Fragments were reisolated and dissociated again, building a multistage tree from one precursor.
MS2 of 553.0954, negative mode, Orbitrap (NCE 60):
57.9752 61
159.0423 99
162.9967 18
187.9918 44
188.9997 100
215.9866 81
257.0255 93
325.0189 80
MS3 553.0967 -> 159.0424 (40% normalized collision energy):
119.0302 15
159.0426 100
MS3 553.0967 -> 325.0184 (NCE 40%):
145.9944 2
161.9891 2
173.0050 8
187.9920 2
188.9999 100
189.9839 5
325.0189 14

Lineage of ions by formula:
C27H17F4N4O3S- -(C19H11FN4O3S)-> C8H6F3-
Q: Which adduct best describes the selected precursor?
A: [M-H]-
Q: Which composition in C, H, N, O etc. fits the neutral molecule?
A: C27H18F4N4O3S
Q: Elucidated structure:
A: N#Cc1c(Oc2ccc(F)c(NC(=O)Cc3cccc(C(F)(F)F)c3)c2)ccc2nc(NC(=O)C3CC3)sc12
